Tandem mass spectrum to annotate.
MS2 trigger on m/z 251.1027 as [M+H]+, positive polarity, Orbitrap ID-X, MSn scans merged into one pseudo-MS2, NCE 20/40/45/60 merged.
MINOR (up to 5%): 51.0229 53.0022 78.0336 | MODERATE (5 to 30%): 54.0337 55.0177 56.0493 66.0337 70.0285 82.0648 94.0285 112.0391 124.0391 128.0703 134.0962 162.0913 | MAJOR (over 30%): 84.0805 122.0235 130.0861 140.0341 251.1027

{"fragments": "140.0341 C6H6NO3+, 122.0235 C6H4NO2+, 84.0805 C5H10N+", "diagnostic_ions": "84.0805 = tetrahydropyridinium (piperidine type)", "formula": "C12H14N2O4", "smiles": "O=c1ccc(C(=O)N2CCCCC2C(=O)O)c[nH]1"}
